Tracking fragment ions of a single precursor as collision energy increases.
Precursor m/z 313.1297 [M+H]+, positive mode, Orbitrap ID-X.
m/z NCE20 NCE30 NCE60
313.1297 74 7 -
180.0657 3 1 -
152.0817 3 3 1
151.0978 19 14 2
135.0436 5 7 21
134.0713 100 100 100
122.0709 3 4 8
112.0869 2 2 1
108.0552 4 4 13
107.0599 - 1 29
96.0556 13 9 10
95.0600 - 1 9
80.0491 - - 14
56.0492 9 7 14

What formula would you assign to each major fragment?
151.0978 C7H11N4+, 135.0436 C8H7O2+, 134.0713 C7H8N3+, 108.0552 C5H6N3+, 107.0599 C6H7N2+, 96.0556 C4H6N3+, 80.0491 C5H6N+, 56.0492 C3H6N+
Based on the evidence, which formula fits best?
C16H16N4O3
Which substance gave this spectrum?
2-(2H-1,3-benzodioxol-5-yl)-1-{3-[(pyrimidin-4-yl)amino]azetidin-1-yl}ethan-1-one
Molecular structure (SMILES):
O=C(Cc1ccc2c(c1)OCO2)N1CC(Nc2ccncn2)C1
